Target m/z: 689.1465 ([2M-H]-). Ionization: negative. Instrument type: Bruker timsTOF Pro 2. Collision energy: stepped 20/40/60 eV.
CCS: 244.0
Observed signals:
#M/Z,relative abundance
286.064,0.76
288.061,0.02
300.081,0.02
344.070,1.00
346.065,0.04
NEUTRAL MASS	345.0768
FRAGMENTS	344.070 C18H15ClNO4-; 286.064 C16H13ClNO2-
FORMULA	C18H16ClNO4
GROUPS	carboxylic acid; amide; benzene ring; aryl chloride
SMILES	O=C(O)COc1cccc(C(=O)N2CCc3c(Cl)cccc3C2)c1
